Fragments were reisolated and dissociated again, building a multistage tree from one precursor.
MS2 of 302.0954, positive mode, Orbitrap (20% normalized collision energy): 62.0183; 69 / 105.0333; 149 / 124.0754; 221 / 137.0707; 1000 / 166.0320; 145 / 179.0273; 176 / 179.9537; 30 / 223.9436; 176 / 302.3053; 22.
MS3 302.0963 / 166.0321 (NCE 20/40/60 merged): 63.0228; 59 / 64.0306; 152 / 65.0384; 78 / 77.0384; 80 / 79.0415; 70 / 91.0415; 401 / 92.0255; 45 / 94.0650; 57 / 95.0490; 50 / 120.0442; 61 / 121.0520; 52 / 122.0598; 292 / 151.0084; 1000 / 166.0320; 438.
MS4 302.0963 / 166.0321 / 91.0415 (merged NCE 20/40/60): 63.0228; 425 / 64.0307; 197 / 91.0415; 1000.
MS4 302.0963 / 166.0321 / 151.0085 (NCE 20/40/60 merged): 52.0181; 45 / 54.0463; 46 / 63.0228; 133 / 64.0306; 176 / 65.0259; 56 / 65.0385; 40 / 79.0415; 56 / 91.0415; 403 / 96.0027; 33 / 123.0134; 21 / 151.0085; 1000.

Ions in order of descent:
C15H16N3O2S+, minus C7H8N2O gives C8H8NOS+, minus C2H3OS gives C6H5N+
C15H16N3O2S+, minus C7H8N2O gives C8H8NOS+, minus CH3 gives C7H5NOS+
Ionized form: [M+H]+
Top-ranked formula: C15H15N3O2S
Canonical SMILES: COc1ccccc1NC(=S)NNC(=O)c1ccccc1
